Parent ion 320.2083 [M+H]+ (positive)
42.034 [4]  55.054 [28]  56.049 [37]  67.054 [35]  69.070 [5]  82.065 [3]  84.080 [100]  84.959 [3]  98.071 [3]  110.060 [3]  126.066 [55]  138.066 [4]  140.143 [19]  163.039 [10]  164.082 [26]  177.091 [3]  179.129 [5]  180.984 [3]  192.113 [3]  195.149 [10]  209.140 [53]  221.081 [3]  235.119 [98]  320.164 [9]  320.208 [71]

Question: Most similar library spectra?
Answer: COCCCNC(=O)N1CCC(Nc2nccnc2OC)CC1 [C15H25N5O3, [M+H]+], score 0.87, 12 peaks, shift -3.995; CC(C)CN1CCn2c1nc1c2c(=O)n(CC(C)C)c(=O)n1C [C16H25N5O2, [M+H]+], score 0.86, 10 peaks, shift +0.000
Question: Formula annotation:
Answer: C16H25N5O2
Question: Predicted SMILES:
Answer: COc1nccnc1NC1CCN(C(=O)NC2CCCC2)CC1
Question: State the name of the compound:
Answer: N-CYCLOPENTYL-4-[(3-METHOXYPYRAZIN-2-YL)AMINO]PIPERIDINE-1-CARBOXAMIDE
Question: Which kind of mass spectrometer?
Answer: Orbitrap ID-X
Question: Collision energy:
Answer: stepped or merged NCE 20/30/60
